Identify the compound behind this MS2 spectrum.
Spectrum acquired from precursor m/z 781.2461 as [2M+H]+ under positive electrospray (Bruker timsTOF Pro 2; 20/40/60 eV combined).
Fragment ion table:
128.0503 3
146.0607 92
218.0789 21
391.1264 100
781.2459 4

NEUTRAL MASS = 390.1191
PRECURSOR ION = C40H35F6N4O6+
FORMULA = C20H17F3N2O3
RDBE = 12
SMILES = O=C1CC(C(=O)N2CCCc3cc(OC(F)(F)F)ccc32)c2ccccc2N1
